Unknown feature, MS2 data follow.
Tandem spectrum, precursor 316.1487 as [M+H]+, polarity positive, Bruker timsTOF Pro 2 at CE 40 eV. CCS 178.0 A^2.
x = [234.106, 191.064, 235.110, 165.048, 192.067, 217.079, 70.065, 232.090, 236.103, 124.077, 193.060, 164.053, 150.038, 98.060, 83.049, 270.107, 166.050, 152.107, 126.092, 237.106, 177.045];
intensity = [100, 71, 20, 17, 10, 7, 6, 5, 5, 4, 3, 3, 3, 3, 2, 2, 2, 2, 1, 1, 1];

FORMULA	C17H21N3OS
GROUPS	amide, aniline nitrogen, benzene ring, piperazine, thiazole
SMILES	C(=O)(C1CCC1)N1CCN(c2nc3cccc(C)c3s2)CC1
